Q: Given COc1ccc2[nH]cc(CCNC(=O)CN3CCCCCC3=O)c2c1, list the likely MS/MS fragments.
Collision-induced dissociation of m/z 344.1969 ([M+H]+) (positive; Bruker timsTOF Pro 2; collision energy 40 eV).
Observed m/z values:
#mass	Rel. Int.	annotation
98.097	50	C6H12N+
126.092	100	C7H12NO+
154.087	26	C8H12NO2+
